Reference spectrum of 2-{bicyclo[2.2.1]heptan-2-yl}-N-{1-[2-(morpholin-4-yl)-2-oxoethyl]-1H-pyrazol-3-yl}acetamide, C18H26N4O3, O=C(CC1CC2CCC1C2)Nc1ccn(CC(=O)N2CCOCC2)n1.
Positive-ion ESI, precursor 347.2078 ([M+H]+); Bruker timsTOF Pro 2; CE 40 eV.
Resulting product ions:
'95.0867': 19
'96.0568': 82
'100.0770': 24
'109.1022': 10
'128.0716': 6
'211.1199': 93
'214.1355': 7
'221.1044': 9
'232.1452': 14
'235.1198': 59
'329.1978': 100
'347.2091': 43
Ion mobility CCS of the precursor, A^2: 194.8
